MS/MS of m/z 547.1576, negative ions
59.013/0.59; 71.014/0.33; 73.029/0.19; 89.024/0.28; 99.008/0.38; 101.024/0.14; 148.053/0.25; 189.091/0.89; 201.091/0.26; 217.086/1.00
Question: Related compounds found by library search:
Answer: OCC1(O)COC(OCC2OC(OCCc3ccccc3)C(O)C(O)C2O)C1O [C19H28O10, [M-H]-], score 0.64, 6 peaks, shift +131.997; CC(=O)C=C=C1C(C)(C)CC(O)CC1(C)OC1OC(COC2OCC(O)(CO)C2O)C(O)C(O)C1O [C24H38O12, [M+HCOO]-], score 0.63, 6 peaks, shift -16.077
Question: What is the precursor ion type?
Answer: [M+Cl]-
Question: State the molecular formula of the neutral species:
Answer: C24H32O12
Question: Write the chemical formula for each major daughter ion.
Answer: 217.086 C13H13O3-, 201.091 C13H13O2-, 189.091 C12H13O2-, 148.053 C9H8O2-, 99.008 C4H3O3-, 89.024 C3H5O3-, 71.014 C3H3O2-, 59.013 C2H3O2-
Question: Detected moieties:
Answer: ketone, alcohol, glycoside, benzene ring
Question: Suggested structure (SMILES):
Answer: C=C(COC1OC(COC2OCC(O)(CO)C2O)C(O)C(O)C1O)C1Cc2cc(C(C)=O)ccc2O1
Question: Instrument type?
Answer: Orbitrap ID-X
Question: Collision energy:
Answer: NCE 60
